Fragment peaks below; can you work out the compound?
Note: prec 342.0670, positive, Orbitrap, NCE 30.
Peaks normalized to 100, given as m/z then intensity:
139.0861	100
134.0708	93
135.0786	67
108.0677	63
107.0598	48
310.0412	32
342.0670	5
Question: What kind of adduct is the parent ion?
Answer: [M+H]+
Question: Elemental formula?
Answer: C14H16ClN3O3S
Question: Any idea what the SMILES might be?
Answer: COC1(c2nccn2C)CN(S(=O)(=O)c2cccc(Cl)c2)C1
